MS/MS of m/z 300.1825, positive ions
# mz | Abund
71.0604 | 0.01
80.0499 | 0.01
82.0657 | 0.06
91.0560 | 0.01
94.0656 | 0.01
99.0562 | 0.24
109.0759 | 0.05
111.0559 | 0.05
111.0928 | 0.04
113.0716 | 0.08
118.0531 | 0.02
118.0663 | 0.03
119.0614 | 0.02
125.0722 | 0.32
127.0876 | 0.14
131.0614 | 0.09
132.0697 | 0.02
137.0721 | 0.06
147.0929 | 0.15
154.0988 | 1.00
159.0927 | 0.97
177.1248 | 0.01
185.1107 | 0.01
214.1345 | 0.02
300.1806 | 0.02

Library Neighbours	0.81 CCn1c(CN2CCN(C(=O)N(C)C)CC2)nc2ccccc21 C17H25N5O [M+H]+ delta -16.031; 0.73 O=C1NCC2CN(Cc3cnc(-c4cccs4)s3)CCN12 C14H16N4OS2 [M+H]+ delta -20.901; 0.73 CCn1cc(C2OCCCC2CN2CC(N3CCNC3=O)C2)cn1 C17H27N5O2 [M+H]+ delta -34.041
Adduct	[M+H]+
Candidate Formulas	C16H21N5O (+2.0 ppm), C12H26FNO6 (+2.7 ppm), C11H21F4N5 (+6.4 ppm), C13H27F2NO2S (+7.2 ppm); 17 CHNOPSFCl formulas within 10 ppm
Formula	C16H21N5O
Smiles	C1CNC(=O)N1C1CN(Cc2nc3ccccc3n2CC)C1
Instrument	Bruker timsTOF Pro 2
Collision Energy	40 eV
Ccs	168.6
